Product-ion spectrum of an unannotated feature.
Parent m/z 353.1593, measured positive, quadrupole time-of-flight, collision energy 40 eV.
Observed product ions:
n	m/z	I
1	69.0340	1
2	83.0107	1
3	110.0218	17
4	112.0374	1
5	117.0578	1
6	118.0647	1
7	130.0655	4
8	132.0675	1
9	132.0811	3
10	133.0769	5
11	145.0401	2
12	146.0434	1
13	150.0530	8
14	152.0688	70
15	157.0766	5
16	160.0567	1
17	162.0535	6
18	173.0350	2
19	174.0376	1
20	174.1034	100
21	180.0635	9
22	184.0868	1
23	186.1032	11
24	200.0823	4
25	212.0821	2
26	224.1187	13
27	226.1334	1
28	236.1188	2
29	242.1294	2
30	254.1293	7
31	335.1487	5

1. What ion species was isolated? [M+H]+
2. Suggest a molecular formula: C17H19F3N4O
3. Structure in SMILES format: Cc1cc(NC(=O)C2CCN(CC(F)(F)F)C2)nn1-c1ccccc1
4. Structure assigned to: N-(5-methyl-1-phenyl-1H-pyrazol-3-yl)-1-(2,2,2-trifluoroethyl)pyrrolidine-3-carboxamide
